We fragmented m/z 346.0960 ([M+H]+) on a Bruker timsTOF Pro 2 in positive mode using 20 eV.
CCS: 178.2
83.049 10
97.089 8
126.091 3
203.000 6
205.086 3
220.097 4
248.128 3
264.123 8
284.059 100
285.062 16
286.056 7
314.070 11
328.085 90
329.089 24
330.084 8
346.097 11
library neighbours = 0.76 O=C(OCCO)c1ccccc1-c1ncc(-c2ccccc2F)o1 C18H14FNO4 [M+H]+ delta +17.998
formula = C14H19NO7S
name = 2-(1-{[4-(methoxycarbonyl)-5-methylfuran-2-yl]sulfonyl}piperidin-4-yl)acetic acid
smiles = COC(=O)c1cc(S(=O)(=O)N2CCC(CC(=O)O)CC2)oc1C
